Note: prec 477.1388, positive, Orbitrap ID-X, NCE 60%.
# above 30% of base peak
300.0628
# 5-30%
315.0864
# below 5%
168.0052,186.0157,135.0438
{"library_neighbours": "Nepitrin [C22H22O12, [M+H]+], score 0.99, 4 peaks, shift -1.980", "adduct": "[M+H]+", "formula": "C23H24O11", "fragments": "315.0864 C17H15O6+; 300.0628 C16H12O6+", "neutral_losses": "C6H10O5 (an anhydrohexose) to 315.0864", "class": "Phenylpropanoids and polyketides / Flavonoids", "np_class": "Shikimates and Phenylpropanoids; Flavonoids", "groups": "phenol; alcohol; methoxy; glycoside; benzene ring", "smiles": "COc1ccc(-c2cc(=O)c3c(O)c(OC)c(OC4OC(CO)C(O)C(O)C4O)cc3o2)cc1", "name": "linaroside", "reported_from": "Linaria sessilis, Linaria kokanica and others"}
